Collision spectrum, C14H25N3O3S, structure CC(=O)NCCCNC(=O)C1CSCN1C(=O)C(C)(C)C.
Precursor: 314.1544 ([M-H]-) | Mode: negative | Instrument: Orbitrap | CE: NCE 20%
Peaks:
201.0696; I=1.00 (C8H13N2O2S-) | 268.1659; I=0.92 (C13H22N3O3-) | 211.0955; I=0.32 (C9H13N3O3-) | 314.1539; I=0.29 (C14H24N3O3S-) | 199.1446; I=0.18 (C10H19N2O2-) | 126.0919; I=0.17 (C7H12NO-) | 144.0483; I=0.15 (C6H10NOS-) | 117.0374; I=0.14 | 58.9956; I=0.07 (C2H3S-)
